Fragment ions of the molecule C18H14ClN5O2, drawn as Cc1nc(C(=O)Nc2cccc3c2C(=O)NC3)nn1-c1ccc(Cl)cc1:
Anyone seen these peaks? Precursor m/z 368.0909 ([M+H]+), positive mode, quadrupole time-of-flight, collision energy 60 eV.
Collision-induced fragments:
# Large (>30%)
151.006 99.000 89.039 111.000 123.000
# Medium (5-30%)
220.028 139.006 350.079 157.041 77.039
# Small (<5%)
104.050 72.985 132.045 203.073 152.026 75.023
Collision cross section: 191.1
